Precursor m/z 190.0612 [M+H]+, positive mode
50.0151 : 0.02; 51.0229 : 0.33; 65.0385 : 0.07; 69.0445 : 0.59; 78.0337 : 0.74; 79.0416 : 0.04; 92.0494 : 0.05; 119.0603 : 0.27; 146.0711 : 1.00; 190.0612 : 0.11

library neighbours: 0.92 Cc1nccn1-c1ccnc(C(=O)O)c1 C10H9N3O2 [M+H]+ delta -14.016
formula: C9H7N3O2
groups: carboxylic acid; pyridine; imidazole
smiles: n1(-c2ccnc(C(=O)O)c2)ccnc1
name: 4-(1H-Imidazol-1-yl)pyridine-2-carboxylic acid
instrument: Orbitrap ID-X, MSn scans merged into one pseudo-MS2
collision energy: merged NCE 15/20/40/60
